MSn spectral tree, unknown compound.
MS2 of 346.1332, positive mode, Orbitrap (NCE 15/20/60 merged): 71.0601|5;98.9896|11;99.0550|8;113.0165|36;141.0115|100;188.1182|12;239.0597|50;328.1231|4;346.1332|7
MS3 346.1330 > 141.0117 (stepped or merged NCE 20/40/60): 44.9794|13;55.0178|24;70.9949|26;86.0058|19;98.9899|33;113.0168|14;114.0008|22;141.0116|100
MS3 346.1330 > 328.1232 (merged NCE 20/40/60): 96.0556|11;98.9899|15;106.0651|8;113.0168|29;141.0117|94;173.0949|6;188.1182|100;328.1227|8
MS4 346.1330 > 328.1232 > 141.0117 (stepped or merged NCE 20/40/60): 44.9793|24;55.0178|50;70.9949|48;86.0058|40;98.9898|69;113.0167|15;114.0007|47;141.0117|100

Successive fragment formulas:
C16H20N5O2S+ -(C11H15N3O)-> C5H5N2OS+
C16H20N5O2S+ -(H2O)-> C16H18N5OS+ -(C11H13N3)-> C5H5N2OS+
- What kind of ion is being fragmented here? [M+H]+
- Formula: C16H19N5O2S
- Best-matching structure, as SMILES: c1(NC(=O)CC(C)=NNC(=O)Cc2csc(N)n2)ccccc1C
- Name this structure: (3E)-3-{2-[(2-amino-1,3-thiazol-4-yl)acetyl]hydrazinylidene}-N-(2-methylphenyl)butanamide
